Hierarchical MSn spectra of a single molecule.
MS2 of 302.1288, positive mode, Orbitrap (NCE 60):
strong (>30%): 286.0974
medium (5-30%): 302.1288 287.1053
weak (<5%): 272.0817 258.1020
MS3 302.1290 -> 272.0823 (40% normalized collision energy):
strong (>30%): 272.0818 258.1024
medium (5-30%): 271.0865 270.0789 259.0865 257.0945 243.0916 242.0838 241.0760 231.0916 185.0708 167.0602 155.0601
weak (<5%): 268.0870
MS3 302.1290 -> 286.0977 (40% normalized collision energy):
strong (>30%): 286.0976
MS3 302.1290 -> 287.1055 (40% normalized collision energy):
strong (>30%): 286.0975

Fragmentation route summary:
C19H16N3O+ -(C2H6)-> C17H10N3O+
C19H16N3O+ -(CH4)-> C18H12N3O+
C19H16N3O+ -(CH3)-> C18H13N3O+
Question: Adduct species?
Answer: [M+H]+
Question: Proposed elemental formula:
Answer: C19H15N3O
Question: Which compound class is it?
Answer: Diazanaphthalenes
Question: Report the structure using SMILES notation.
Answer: c12ccccc1C(=O)N1CCC3=c4ccccc4=NC3=C1N2C
Question: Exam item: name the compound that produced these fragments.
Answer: Dehydroevodiamine
Question: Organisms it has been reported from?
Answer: Tetradium ruticarpum
